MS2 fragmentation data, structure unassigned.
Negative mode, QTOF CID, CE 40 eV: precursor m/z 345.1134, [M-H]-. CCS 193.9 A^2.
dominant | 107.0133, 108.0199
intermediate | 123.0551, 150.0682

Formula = C17H19ClN4O2
Smiles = CC(C)n1cc(NC(=O)c2cc(N3CCCC3=O)ccc2Cl)cn1
